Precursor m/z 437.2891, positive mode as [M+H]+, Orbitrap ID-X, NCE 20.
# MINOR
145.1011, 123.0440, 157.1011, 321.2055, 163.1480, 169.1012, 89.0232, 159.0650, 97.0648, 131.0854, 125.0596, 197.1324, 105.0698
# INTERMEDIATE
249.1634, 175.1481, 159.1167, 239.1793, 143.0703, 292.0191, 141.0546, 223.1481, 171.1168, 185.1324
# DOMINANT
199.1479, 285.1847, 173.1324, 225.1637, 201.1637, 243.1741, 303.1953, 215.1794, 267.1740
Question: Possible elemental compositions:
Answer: C19H33FN10O (-1.1 ppm), C25H40O6 (-1.5 ppm), C29H40OS (+4.2 ppm); 25 CHNOPSFCl formulas within 5 ppm
Question: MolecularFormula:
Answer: C25H40O6
Question: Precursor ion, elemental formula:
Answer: C25H41O6+
Question: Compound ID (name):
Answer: Simvastatin acid
Question: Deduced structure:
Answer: CCC(C)(C)C(=O)OC1CC(C)C=C2C=CC(C)C(CCC(O)CC(O)CC(=O)O)C21
